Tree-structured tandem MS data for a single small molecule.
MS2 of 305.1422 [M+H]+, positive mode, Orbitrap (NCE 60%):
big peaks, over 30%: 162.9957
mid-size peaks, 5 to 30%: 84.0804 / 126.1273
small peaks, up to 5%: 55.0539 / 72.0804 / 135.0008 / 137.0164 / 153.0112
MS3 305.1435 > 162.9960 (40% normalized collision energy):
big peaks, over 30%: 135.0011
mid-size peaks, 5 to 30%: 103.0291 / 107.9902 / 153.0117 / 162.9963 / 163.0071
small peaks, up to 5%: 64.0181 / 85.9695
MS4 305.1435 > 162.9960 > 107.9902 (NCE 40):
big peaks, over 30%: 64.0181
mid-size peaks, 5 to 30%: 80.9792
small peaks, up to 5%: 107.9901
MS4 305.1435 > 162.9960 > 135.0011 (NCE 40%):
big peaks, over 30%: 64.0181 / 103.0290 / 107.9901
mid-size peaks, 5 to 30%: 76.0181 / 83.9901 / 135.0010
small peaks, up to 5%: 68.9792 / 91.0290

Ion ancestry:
C15H21N4OS+ -(C8H18N2)-> C7H3N2OS+ -(C2HNO)-> C5H2NS+
C15H21N4OS+ -(C8H18N2)-> C7H3N2OS+ -(CO)-> C6H3N2S+
Formula: C15H20N4OS
Smiles: O=C(NCCCCN1CCCC1)c1ccc2nsnc2c1
